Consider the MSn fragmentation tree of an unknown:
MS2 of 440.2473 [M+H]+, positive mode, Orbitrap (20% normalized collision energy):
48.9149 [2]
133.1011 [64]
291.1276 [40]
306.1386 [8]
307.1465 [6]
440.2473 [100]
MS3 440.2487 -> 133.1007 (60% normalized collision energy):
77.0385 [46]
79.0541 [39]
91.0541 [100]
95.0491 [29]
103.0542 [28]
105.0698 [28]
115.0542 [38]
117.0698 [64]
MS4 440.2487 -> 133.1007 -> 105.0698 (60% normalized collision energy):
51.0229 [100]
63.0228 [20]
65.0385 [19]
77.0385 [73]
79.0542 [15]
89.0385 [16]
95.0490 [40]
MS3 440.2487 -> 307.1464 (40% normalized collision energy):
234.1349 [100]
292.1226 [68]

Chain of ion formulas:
C24H34N5OS+ -(C14H21N5OS)-> C10H13+ -(C2H4)-> C8H9+
FORMULA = C24H33N5OS
SMILES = Cc1cc(C)c(CNC(=O)C2CCN(c3cnc(N4CCSCC4)nc3)CC2)c(C)c1
NAME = 1-[2-(THIOMORPHOLIN-4-YL)PYRIMIDIN-5-YL]-N-[(2,4,6-TRIMETHYLPHENYL)METHYL]PIPERIDINE-4-CARBOXAMIDE
